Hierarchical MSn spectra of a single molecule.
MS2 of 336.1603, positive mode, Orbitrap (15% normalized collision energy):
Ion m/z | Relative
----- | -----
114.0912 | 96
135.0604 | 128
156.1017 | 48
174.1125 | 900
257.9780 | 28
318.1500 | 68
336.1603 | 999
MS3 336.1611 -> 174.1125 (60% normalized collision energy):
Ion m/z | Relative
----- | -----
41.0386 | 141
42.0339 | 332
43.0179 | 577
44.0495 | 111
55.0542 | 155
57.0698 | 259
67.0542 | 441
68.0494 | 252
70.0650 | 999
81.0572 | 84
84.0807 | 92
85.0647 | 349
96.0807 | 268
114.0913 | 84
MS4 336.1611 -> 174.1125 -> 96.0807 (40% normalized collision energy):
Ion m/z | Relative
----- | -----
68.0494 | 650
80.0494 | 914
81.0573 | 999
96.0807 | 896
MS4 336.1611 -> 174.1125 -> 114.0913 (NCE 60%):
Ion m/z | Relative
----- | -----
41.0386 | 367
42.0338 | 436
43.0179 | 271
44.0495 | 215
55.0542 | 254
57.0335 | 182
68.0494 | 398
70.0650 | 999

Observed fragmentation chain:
C18H23FNO4+ -(C10H7FO)-> C8H16NO3+ -(C2H6O3)-> C6H10N+
C18H23FNO4+ -(C10H7FO)-> C8H16NO3+ -(C2H4O2)-> C6H12NO+
1. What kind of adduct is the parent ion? [M+H]+
2. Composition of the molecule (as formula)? C18H22FNO4
3. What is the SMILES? O=C(O)CCN(CC1CCCO1)C(=O)C1CCc2cc(F)ccc21
